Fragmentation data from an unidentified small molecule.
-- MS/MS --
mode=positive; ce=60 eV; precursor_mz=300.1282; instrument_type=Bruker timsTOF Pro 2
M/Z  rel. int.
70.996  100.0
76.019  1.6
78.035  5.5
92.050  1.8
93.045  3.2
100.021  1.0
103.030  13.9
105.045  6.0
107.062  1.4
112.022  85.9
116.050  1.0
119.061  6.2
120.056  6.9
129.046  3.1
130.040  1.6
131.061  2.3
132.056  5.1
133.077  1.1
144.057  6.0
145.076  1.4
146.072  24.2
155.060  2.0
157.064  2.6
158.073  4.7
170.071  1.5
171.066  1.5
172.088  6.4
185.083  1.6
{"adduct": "[M+H]+", "formula": "C15H17N5S", "smiles": "Cc1nc(CN2CCN(c3ncccc3C#N)CC2)cs1", "name": "2-{4-[(2-methyl-1,3-thiazol-4-yl)methyl]piperazin-1-yl}pyridine-3-carbonitrile"}
